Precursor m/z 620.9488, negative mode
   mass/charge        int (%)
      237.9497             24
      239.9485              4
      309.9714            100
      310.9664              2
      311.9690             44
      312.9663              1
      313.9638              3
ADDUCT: [2M-H]-
FORMULA: C10H11Cl2NO4S
PRECURSOR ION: C20H21Cl4N2O8S2-
FRAGMENTS: 309.9714 C10H10Cl2NO4S-; 237.9497 C7H6Cl2NO2S-
RDBE: 5
GROUPS: carboxylic acid, sulfonamide, benzene ring, aryl chloride
SMILES: CN(CCC(=O)O)S(=O)(=O)c1cc(Cl)ccc1Cl
NAME: 3-(N-methyl-2,5-dichlorobenzenesulfonamido)propanoic acid
INSTRUMENT: Bruker timsTOF Pro 2
COLLISION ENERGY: 20 eV
CCS: 226.8
